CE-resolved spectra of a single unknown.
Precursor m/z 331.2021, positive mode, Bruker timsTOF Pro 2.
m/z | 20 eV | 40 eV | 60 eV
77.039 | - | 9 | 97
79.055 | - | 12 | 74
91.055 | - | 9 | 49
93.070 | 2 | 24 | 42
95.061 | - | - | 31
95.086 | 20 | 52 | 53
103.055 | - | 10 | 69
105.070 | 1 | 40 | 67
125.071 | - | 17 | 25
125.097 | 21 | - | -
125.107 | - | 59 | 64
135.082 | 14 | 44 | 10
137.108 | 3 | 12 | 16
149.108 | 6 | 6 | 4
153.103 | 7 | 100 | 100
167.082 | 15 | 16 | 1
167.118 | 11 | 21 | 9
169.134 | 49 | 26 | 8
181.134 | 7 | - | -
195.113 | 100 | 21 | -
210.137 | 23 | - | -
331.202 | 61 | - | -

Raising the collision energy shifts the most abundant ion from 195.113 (C10H15N2O2+) to 153.103 (C8H13N2O+).
Which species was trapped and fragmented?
[M+H]+
Give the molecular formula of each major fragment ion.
210.137 C11H18N2O2+; 195.113 C10H15N2O2+; 169.134 C9H17N2O+; 167.118 C9H15N2O+; 167.082 C8H11N2O2+; 153.103 C8H13N2O+; 137.108 C8H13N2+; 135.082 C9H11O+
Write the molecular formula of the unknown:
C19H26N2O3
Write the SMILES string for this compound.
CCc1ccccc1OCc1nc(C2(COC)CCCCC2)no1
